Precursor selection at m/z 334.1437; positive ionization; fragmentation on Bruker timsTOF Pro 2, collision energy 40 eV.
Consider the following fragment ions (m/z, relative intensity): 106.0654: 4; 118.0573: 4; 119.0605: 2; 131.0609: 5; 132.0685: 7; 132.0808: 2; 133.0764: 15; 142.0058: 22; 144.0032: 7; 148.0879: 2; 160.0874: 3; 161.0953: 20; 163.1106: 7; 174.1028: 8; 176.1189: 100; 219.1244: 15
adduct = [M+H]+
neutral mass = 333.1356
precursor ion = C16H21ClN5O+
fragments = 219.1244 C11H15N4O+; 176.1189 C10H14N3+; 174.1028 C10H12N3+; 142.0058 C6H5ClNO+; 133.0764 C8H9N2+
formula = C16H20ClN5O
rdbe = 9
groups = amide, aniline nitrogen, pyrrolidine, aryl chloride
smiles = CN(C)c1ccc(C2CCCN2C(=O)c2cc(Cl)cn2C)nn1
